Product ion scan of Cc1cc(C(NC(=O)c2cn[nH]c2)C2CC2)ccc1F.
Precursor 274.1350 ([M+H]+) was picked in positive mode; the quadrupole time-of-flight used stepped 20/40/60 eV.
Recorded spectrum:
strong (>30%): 123.0622 147.0613 163.0920
medium (5-30%): 109.0454 115.0551 148.0685 161.0762 180.1185
Collision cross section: 240.3
